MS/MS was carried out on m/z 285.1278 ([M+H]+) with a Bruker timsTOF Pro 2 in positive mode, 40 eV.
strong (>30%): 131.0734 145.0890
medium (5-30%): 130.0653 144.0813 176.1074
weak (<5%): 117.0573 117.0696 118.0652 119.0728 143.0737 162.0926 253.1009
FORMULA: C13H20N2O3S
FRAGMENTS: 176.1074 C11H14NO+, 145.0890 C10H11N+, 144.0813 C10H10N+, 131.0734 C9H9N+, 130.0653 C9H8N+, 118.0652 C8H8N+
SMILES: COCCN1CCc2ccc(S(=O)(=O)N(C)C)cc21
